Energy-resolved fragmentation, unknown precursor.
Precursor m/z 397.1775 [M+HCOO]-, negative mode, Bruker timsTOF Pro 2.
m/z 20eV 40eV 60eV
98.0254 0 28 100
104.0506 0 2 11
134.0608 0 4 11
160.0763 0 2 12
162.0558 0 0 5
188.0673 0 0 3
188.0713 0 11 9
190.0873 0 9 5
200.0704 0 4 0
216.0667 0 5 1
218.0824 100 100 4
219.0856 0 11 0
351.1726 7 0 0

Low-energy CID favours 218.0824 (C12H12NO3-), whereas high-energy CID favours 98.0254 (C4H4NO2-).
{"fragments": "218.0824 C12H12NO3-; 188.0713 C11H10NO2-; 160.0763 C10H10NO-; 134.0608 C8H8NO-; 104.0506 C7H6N-; 98.0254 C4H4NO2-", "formula": "C21H24N2O3", "smiles": "CCc1ccccc1N1CC(C(=O)NCc2cccc(CO)c2)CC1=O"}
